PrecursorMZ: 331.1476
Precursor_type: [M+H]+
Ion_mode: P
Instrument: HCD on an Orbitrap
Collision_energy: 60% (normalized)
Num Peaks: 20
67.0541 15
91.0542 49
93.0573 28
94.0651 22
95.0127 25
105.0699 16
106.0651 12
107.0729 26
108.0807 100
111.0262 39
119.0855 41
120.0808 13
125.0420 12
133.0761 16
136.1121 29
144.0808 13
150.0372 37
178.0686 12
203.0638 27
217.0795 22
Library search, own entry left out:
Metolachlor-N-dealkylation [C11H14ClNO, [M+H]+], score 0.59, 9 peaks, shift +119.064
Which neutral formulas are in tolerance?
C12H21F3N2O5 (+0.2 ppm), C18H22N2O2S (+0.4 ppm), C10H18N8O5 (+0.9 ppm); 28 CHNOPSFCl formulas within 5 ppm
Based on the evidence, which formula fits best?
C18H22N2O2S
What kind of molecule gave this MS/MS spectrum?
Aniline and substituted anilines
What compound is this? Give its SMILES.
CCCC1CC(C)(c2csc(Nc3ccc(C)cc3)n2)OC1=O
